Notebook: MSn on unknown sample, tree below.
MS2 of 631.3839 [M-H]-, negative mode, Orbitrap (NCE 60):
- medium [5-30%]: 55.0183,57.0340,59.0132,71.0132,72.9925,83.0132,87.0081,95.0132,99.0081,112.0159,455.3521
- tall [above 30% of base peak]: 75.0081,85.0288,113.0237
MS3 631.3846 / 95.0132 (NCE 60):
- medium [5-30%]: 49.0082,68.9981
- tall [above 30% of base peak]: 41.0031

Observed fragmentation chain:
C36H55O9-, minus C31H52O7 gives C5H3O2-
Provide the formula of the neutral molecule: C36H56O9
Biosynthetic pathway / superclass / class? Terpenoids / Triterpenoids / Oleanane triterpenoids
Any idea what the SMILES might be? CC1(C)CCC2(C(=O)O)CCC3(C)C(=CCC4C5(C)CCC(OC6OC(C(=O)O)C(O)C(O)C6O)C(C)(C)C5CCC43C)C2C1
Which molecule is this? Calenduloside E
